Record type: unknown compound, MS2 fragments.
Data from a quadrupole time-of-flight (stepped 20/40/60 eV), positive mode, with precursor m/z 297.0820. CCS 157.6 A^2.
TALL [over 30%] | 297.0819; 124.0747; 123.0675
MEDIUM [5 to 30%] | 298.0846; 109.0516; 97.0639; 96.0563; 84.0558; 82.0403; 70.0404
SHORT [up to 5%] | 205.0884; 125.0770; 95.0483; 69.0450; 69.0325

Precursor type [M+H]+; M(neutral) = 297.0820 - 1.0073 = 296.0747 Da.
Accurate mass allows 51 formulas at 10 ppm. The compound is C12H13FN4O2S (+1.3 ppm, 8 rings plus double bonds).
Fragment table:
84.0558 C3H6N3+, loss of C9H8FNO2S
82.0403 C3H4N3+, loss of C9H10FNO2S
70.0404 C2H4N3+, loss of C10H10FNO2S
Fragment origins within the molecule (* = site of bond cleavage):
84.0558 *Cn1ncnc1*
82.0403 *Cn1ncnc1*
70.0404 *c1ncnn1*
Pretty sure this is 4-(2-fluoro-5-methylbenzenesulfonyl)-4H,5H,6H,7H-[1,2,4]triazolo[1,5-a]pyrimidine, C12H13FN4O2S, SMILES Cc1ccc(F)c(S(=O)(=O)N2CCCn3ncnc32)c1.
